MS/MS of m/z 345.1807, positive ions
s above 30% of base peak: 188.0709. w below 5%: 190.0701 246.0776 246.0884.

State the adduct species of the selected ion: [M+H]+. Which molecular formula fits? C19H24N2O4. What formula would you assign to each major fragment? 188.0709 C11H10NO2+. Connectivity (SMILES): O=C(COC(=O)c1ccc(N2CCCC2=O)cc1)NC1CCCCC1. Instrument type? Bruker timsTOF Pro 2. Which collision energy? 20 eV. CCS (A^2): 200.1.
